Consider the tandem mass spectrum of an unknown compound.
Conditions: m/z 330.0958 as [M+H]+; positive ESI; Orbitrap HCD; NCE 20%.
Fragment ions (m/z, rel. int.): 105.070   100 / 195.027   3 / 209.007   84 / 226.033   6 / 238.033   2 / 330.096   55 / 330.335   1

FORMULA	C18H16FNO2S
SMILES	COc1c(C(=O)NCc2ccccc2C)sc2cccc(F)c12
NAME	4-fluoro-3-methoxy-N-[(2-methylphenyl)methyl]-1-benzothiophene-2-carboxamide
